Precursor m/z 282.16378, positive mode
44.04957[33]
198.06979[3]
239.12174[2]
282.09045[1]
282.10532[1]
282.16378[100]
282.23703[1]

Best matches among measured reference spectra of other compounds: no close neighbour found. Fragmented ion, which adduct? [M+H]+. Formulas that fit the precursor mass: C14H23N3OS (+1.1 ppm), C13H25ClFNO2 (+2.6 ppm), C11H24FN3O2S (-2.9 ppm), C9H18F3N7 (-3.8 ppm); 7 CHNOPSFCl formulas within 5 ppm. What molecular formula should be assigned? C14H23N3OS. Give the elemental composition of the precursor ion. C14H24N3OS+. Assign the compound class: Organic oxygen compounds > Organooxygen compounds > Ethers. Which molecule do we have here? Xanomeline. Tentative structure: C(C)CCCCOc1nsnc1C1=CCCN(C)C1. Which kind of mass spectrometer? Orbitrap ID-X. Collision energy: 20% (normalized).
